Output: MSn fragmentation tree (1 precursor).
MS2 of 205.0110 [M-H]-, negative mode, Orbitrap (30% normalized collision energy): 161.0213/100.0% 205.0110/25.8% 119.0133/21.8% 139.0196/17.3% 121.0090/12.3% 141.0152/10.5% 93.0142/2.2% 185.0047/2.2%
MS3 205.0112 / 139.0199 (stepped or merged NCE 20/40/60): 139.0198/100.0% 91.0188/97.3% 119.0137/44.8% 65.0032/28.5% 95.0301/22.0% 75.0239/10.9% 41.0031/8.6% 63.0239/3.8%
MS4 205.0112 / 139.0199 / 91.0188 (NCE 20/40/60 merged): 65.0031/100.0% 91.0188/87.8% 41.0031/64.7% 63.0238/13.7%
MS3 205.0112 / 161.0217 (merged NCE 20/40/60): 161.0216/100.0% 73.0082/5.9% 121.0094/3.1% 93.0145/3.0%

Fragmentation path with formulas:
C8H4F3O3-, minus CF2O gives C7H4FO2-, minus CHFO gives C6H3O-
C8H4F3O3-, minus CO2 gives C7H4F3O-
Candidate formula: C8H5F3O3. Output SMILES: C(=O)(O)c1ccc(C(F)(F)F)c(O)c1.
